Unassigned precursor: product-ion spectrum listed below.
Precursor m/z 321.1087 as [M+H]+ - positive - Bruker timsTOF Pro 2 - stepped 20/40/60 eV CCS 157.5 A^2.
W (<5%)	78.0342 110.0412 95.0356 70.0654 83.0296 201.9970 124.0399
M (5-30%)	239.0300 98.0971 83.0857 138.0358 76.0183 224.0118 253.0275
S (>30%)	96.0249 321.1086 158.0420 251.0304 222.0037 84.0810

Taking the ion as [M+H]+, the neutral mass is 321.1087 - 1.0073 = 320.1014 Da.
Formula: C13H18F2N2O3S, +2.5 ppm, RDBE 5 (one of 69 candidates at 10 ppm).
Taking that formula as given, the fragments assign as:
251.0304 C8H9F2N2O3S+, loss of C5H10
239.0300 C7H9F2N2O3S+, loss of C6H10
222.0037 C7H6F2NO3S+, loss of C6H13N
158.0420 C7H6F2NO+, loss of C6H13NO2S
84.0810 C5H10N+, loss of C8H9F2NO3S; tetrahydropyridinium (piperidine type)
Pretty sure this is CC1CCCCN1S(=O)(=O)c1cccnc1OCC(F)F - formula checks out as C13H18F2N2O3S.
